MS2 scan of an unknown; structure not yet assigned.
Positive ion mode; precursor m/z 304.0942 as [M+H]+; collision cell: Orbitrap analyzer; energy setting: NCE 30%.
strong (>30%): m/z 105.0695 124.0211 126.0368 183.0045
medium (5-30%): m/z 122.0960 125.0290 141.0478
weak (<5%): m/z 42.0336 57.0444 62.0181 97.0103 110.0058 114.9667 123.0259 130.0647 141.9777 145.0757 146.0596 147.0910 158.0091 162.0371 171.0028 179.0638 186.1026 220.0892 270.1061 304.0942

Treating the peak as [M+H]+ leaves a neutral of 304.0942 - 1.0073 = 303.0869 Da.
Mass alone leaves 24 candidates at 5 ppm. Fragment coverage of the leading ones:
C15H17N3S2 +1.8 ppm, 99%
C12H18FN3OS2 -2.0 ppm, 99%
C14H19ClFNOS +3.1 ppm, 94%
Fragment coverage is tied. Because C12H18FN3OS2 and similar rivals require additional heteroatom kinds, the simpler C15H17N3S2 is chosen (+1.8 ppm; RDBE 9).
Assign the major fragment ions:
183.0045 C7H7N2S2+, loss of C8H11N
179.0638 C9H11N2S+, loss of C6H7NS
141.0478 C6H9N2S+, loss of C9H9NS
126.0368 C6H8NS+, loss of C9H10N2S
125.0290 C6H7NS+, loss of C9H11N2S
124.0211 C6H6NS+, loss of C9H12N2S
122.0960 C8H12N+, loss of C7H6N2S2
110.0058 C5H4NS+, loss of C10H14N2S
105.0695 C8H9+, loss of C7H9N3S2
The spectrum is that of 1-(2-thienyl)ethanone N-(2-phenylethyl)thiosemicarbazone, C15H17N3S2, SMILES CC(=NNC(=S)NCCc1ccccc1)c1cccs1.
